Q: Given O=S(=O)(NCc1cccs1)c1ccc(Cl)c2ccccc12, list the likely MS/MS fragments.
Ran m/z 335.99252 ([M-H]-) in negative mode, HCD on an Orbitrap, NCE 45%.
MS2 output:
63.96222:9 O2S-
64.97006:79 HO2S-
82.99597:100 C4H3S-
161.01651:12 C10H6Cl-
177.01129:3
224.97873:8 C10H6ClO2S-
335.99307:3 C15H11ClNO2S2-
